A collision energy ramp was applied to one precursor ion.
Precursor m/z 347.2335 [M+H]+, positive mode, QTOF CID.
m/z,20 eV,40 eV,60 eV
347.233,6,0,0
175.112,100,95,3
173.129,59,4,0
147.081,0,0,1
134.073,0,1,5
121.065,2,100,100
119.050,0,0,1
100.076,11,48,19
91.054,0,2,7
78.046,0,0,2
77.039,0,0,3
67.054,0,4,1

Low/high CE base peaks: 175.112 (C12H15O+) / 121.065 (C8H9O+).
FORMULA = C20H30N2O3
SMILES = C1COCCN1CC(C)C(=O)NC1(c2ccc(OC)cc2)CCCC1
